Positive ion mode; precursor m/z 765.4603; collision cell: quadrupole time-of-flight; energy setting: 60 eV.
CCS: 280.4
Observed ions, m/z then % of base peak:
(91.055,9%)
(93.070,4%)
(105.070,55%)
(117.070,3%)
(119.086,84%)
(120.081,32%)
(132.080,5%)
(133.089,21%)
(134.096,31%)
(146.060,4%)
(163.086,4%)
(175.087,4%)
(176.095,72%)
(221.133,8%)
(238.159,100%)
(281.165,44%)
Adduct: [2M+H]+
Formula: C23H30N2O3
Smiles: CCc1ccc(CNC(=O)NCc2ccc(COC3CCOCC3)cc2)cc1
